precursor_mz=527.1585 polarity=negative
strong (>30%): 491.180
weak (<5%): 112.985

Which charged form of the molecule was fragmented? [M+Cl]-
Proposed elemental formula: C27H28N2O7
Likely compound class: Organoheterocyclic compounds > Pyridines and derivatives > Hydropyridines
Detected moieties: ester, methoxy, nitro, benzene ring
Compound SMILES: c1ccccc1C=CCOC(=O)C1=C(C)NC(C)=C(C(=O)OCCOC)C1c1cccc([N+](=O)[O-])c1
Putative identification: cilnidipine
MS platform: Orbitrap ID-X
Collision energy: NCE 15
